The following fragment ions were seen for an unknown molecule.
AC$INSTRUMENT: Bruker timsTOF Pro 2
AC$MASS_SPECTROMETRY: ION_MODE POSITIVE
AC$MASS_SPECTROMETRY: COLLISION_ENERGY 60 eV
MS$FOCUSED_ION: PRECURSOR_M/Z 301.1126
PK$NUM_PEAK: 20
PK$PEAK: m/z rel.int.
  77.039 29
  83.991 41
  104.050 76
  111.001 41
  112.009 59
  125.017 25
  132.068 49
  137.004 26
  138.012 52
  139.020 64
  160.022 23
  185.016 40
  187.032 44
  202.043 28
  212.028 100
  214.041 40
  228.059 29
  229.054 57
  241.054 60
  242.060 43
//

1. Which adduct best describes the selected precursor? [M+H]+
2. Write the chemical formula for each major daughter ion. 241.054 C12H9N4S+; 229.054 C11H9N4S+; 212.028 C11H6N3S+
3. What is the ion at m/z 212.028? C11H6N3S+
4. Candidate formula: C15H16N4OS
5. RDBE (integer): 10
6. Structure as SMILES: CCN(CCO)c1ncnc2c(-c3ccccc3)nsc12
7. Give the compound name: 2-[ethyl({3-phenyl-[1,2]thiazolo[4,5-d]pyrimidin-7-yl})amino]ethan-1-ol
